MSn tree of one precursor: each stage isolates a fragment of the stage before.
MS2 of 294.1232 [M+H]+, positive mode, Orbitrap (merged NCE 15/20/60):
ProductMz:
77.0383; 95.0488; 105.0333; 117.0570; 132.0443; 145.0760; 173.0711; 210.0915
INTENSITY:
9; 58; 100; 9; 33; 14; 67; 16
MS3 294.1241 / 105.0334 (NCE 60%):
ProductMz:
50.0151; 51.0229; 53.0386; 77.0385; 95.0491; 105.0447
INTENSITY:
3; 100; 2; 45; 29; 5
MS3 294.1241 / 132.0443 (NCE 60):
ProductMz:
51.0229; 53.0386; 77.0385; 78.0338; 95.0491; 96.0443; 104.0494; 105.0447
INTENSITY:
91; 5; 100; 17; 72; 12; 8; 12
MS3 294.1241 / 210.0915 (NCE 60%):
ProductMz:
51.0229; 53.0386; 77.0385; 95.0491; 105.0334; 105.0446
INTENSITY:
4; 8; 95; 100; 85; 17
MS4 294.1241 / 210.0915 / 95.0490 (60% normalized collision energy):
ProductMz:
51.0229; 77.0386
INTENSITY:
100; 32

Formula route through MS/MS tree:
C17H16N3O2+, minus C10H11N3O gives C7H5O+
C17H16N3O2+, minus C9H10N2O gives C8H6NO+
C17H16N3O2+, minus C3H4N2O gives C14H12NO+
{"formula": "C17H15N3O2", "smiles": "Cc1noc(C(NC(=O)c2ccccc2)c2ccccc2)n1"}
